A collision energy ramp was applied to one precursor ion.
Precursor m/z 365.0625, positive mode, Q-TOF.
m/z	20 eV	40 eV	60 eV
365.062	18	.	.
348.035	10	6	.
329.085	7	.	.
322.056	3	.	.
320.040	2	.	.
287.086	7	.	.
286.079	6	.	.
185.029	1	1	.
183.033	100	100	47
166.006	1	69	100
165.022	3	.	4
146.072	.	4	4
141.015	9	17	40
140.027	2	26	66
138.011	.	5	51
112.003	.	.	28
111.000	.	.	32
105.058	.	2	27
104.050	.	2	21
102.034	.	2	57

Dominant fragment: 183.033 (C8H8ClN2O+) at low energy, 166.006 (C8H5ClNO+) at high energy.
Question: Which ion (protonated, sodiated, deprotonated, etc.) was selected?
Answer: [M+H]+
Question: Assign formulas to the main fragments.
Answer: 348.035 C16H9ClF2N3O2+; 183.033 C8H8ClN2O+; 166.006 C8H5ClNO+
Question: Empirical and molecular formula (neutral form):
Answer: C16H11ClF2N4O2
Question: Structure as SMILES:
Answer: NC(=O)c1ccc(NCc2noc(-c3ccc(F)cc3F)n2)cc1Cl
